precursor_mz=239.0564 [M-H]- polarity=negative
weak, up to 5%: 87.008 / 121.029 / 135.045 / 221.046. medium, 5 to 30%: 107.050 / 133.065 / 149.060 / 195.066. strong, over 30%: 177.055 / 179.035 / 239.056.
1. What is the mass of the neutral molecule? 240.0634
2. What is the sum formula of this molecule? C11H12O6
3. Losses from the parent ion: H2O (water) to 221.046, CO2 (carbon dioxide) to 195.066, C2H4O2 (acetic acid) to 179.035
4. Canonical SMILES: O=C(O)CC(O)(Cc1ccc(O)cc1)C(=O)O
5. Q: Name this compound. Eucomic acid
6. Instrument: Orbitrap ID-X
7. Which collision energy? stepped or merged NCE 20/30/60
